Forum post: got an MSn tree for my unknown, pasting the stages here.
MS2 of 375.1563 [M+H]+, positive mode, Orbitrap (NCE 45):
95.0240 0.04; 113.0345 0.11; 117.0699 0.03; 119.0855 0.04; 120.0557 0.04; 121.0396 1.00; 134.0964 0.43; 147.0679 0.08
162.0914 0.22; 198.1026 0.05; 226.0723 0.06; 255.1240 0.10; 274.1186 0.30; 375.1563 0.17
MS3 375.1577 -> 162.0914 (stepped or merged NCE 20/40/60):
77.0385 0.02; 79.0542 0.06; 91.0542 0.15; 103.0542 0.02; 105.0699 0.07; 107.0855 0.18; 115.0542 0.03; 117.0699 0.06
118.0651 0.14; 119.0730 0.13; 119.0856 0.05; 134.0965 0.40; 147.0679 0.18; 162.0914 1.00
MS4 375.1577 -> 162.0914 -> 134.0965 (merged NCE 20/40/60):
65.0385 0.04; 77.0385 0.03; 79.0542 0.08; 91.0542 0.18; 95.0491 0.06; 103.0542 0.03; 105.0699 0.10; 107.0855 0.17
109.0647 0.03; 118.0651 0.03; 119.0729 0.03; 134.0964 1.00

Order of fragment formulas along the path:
C20H19N6O2+ -(C10H7N5O)-> C10H12NO+ -(CO)-> C9H12N+
{"formula": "C20H18N6O2", "smiles": "Cc1ccc(C)c(NC(=O)Cn2cnc(-c3noc(-c4ccncc4)n3)c2)c1"}
